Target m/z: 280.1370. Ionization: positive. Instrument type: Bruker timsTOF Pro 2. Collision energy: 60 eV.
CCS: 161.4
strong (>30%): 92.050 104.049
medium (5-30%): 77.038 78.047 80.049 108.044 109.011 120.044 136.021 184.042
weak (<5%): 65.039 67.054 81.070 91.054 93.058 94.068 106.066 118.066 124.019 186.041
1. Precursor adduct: [M+H-CH3OH]+
2. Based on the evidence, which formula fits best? C16H25NO3S
3. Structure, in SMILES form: COCCC1(CNc2ccccc2S(C)(=O)=O)CCCC1
4. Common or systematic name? 2-methanesulfonyl-N-{[1-(2-methoxyethyl)cyclopentyl]methyl}aniline
